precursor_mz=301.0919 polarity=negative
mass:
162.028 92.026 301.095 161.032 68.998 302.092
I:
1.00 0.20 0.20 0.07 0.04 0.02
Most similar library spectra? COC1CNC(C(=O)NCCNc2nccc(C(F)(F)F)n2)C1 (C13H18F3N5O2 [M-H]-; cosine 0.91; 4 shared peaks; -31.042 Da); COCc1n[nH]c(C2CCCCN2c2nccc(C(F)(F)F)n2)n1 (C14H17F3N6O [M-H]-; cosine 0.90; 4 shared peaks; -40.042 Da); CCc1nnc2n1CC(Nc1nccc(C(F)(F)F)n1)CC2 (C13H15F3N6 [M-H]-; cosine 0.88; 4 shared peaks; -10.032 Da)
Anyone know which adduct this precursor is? [M-H]-
Exact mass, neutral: 302.0991
Proposed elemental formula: C12H13F3N4O2
The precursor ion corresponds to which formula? C12H12F3N4O2-
Propose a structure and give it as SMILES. CC(C)N1C(=O)CC(Nc2nccc(C(F)(F)F)n2)C1=O
Which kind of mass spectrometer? Bruker timsTOF Pro 2
Which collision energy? 20/40/60 eV combined
Collision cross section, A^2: 164.7
